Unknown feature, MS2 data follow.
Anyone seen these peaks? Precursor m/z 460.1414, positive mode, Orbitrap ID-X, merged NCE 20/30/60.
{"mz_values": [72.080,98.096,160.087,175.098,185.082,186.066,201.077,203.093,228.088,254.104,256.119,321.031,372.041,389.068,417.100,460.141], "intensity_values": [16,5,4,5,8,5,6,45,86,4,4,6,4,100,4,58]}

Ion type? [M+H]+
Formula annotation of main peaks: 389.068 C17H15Cl2N6O+, 228.088 C11H10N5O+, 175.098 C9H11N4+, 98.096 C6H12N+, 72.080 C4H10N+
The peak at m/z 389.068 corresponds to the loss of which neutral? C4H9N
Give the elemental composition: C21H23Cl2N7O
Degree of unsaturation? 13
Key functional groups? tertiary amine; aniline nitrogen; benzene ring; piperazine; pyrimidine; aryl chloride
Annotation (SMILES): CCN1CCN(c2ncc(-c3cc(=O)nc(Nc4cc(Cl)cc(Cl)c4)[nH]3)c(C)n2)CC1
